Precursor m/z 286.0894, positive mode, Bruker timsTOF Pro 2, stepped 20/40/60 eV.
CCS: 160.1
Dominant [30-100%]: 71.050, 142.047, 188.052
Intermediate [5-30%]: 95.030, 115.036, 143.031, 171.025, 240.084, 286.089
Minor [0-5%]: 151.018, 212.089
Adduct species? [M+H]+. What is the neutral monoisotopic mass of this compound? 285.0813. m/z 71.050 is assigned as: C4H7O+. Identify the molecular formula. C13H13F2NO4. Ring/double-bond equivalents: 7. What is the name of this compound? 2-(2,5-difluorophenyl)-2-[(oxolan-2-yl)formamido]acetic acid. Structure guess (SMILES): C1COC(C(=O)NC(C(=O)O)c2cc(F)ccc2F)C1.
